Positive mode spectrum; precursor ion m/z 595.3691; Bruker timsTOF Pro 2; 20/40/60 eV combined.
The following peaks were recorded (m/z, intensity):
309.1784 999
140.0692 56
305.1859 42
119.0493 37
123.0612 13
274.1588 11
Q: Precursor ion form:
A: [2M+Na]+
Q: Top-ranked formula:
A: C14H26N2O4
Q: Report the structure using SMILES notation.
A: CC1(C)CCC(CNC(=O)N2CCOCC2CO)OC1
Q: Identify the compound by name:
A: (3R)-N-[(5,5-dimethyloxan-2-yl)methyl]-3-(hydroxymethyl)morpholine-4-carboxamide
